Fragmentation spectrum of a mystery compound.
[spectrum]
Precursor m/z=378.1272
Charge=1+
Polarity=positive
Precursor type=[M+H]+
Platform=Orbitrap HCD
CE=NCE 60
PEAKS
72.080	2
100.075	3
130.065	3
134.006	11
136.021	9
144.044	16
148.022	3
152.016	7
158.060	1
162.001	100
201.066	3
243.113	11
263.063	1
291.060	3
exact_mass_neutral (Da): 377.1198. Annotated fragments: 243.113 C14H15N2O2+; 162.001 C8H4NOS+; 144.044 C9H6NO+; 136.021 C7H6NS+; 134.006 C7H4NS+. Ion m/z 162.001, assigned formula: C8H4NOS+. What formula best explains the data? C21H19N3O2S. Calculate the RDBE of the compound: 14. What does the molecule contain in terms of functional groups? amide, ketone, benzene ring, pyridine, indole, thiophene. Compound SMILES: CC(C)NC(=O)Cn1cc(C(=O)c2cc3cccnc3s2)c2ccccc21.
